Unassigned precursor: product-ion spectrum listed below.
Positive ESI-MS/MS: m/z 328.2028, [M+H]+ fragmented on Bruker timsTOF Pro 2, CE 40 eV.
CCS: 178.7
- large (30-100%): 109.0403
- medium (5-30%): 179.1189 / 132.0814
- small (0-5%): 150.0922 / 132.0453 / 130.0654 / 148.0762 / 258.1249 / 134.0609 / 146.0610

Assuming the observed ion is [M+H]+, M is 328.2028 - 1.0073 = 327.1955 Da.
Taking C19H25N3O2 from the 28 candidates at 10 ppm (+2.6 ppm error, RDBE 9).
What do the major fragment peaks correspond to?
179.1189 C10H15N2O+, loss of C9H11NO
132.0814 C9H10N+, loss of C10H16N2O2
109.0403 C5H5N2O+, loss of C14H21NO
Putative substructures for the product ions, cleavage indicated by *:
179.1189 *C(=O)c1cnn(C(CC)CC)c1C
132.0814 *CC1CN(*)c2ccccc21
109.0403 *C(=O)c1cnn(*)c1C
Pretty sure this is CCC(CC)n1ncc(C(=O)N2CC(CO)c3ccccc32)c1C - formula checks out as C19H25N3O2.
